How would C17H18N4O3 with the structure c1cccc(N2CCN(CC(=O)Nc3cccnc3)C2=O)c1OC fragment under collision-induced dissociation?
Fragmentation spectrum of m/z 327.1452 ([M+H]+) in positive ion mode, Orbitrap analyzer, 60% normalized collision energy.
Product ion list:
5–30 %: 121.0645 [C8H9O+] / 134.0600 [C8H8NO+] / 148.0754 [C9H10NO+] / 160.0752 [C10H10NO+] | > 30 %: 56.0492 [C3H6N+] / 205.0973 [C11H13N2O2+]
